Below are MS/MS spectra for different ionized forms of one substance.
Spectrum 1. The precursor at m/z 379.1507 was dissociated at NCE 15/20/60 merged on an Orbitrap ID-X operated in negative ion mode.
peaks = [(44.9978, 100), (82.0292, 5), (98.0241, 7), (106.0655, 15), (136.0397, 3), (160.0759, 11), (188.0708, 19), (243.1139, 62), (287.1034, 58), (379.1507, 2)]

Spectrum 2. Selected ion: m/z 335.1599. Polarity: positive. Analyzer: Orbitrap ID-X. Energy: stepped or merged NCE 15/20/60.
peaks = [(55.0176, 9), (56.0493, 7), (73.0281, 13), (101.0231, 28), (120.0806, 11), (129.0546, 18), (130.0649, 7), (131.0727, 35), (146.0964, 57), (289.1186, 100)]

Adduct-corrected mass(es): 334.1525 from 379.1507 as [M+HCOO]-, 334.1526 from 335.1599 as [M+H]+.
- Formula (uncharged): C17H22N2O5
- Assign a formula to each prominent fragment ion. from the [M+H]+ precursor, 289.1186 C15H17N2O4+, 146.0964 C10H12N+, 131.0727 C9H9N+, 129.0546 C6H9O3+, 101.0231 C4H5O3+
- SMILES: CCOC(=O)CCC(=O)NCC1CN(c2ccc(C)cc2)C(=O)O1
